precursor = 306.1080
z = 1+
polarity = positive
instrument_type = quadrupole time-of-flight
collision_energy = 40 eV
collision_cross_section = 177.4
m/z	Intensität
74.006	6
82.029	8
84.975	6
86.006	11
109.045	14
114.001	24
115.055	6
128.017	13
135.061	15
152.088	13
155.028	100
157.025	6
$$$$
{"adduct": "[M+H]+", "neutral_mass": "305.0998", "candidate_formulas": "C10H11F4N7 (-1.6 ppm), C15H16FN3OS (+3.0 ppm), C12H20FN3OS2 (-8.1 ppm); 43 CHNOPSFCl formulas within 10 ppm", "formula": "C15H16FN3OS", "precursor_ion": "C15H17FN3OS+", "fragments": "155.028 C6H7N2OS+, 152.088 C9H11FN+, 135.061 C9H8F+, 128.017 C5H6NOS+, 115.055 C9H7+, 109.045 C7H6F+, 82.029 C4H4NO+", "rdbe": "9", "smiles": "CNc1snc(C)c1C(=O)NC1CC1c1cccc(F)c1", "name": "N-[2-(3-fluorophenyl)cyclopropyl]-3-methyl-5-(methylamino)-1,2-thiazole-4-carboxamide"}
